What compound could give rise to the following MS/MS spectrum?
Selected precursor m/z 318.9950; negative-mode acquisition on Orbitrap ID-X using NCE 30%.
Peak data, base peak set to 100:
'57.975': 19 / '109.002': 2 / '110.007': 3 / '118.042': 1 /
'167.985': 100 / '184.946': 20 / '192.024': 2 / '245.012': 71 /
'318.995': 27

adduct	[M-H]-
formula	C10H7F3N4OS2
smiles	c1ccc(SCC(=O)Nc2nnc(C(F)(F)F)s2)nc1
name	2-(2-pyridinylsulfanyl)-N-[5-(trifluoromethyl)-1,3,4-thiadiazol-2-yl]acetamide
